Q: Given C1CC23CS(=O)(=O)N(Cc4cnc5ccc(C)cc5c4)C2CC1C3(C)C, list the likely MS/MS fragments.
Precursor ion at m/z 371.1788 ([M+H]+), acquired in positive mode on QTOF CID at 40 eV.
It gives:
156.081 12
158.097 100
183.092 6
184.100 8
307.217 6
371.179 9
